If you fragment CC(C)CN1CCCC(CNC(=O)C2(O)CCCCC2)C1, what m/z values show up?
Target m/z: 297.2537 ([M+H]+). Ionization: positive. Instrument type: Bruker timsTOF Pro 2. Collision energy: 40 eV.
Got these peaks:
297.2544 68
279.2436 23
197.1653 37
181.1714 9
171.1863 36
154.1597 100
152.1443 49
141.1033 32
140.1441 33
125.1085 7
112.1129 15
109.0656 34
100.1130 47
99.0814 26
98.0973 53
96.0817 14
81.0710 62
79.0552 13
Ion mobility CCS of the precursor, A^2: 179.3
